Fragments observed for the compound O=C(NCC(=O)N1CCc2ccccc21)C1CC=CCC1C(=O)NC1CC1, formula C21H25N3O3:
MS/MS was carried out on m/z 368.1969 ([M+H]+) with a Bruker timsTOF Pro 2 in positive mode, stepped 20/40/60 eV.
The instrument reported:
<peaks>
192.103 : 100
311.140 : 40
164.072 : 33
249.124 : 25
79.055 : 17
120.082 : 13
177.103 : 12
192.067 : 7
77.040 : 5
81.071 : 4
</peaks>
